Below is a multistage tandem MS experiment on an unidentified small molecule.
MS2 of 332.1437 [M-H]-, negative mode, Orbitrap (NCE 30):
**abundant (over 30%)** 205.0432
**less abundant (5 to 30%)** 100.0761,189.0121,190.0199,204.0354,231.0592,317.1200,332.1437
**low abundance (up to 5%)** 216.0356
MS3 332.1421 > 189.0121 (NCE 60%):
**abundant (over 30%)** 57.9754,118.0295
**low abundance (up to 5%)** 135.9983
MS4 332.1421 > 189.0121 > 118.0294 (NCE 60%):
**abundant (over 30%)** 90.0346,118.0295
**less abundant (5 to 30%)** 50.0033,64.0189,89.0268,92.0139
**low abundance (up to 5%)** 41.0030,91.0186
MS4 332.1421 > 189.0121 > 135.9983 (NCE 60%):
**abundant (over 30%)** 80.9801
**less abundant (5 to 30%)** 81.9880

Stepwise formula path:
C17H22N3O2S- -(C8H17NO)-> C9H5N2OS-
{"formula": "C17H23N3O2S", "smiles": "COc1ccc(-c2cnc(SCCNC(=O)C(C)(C)C)[nH]2)cc1"}
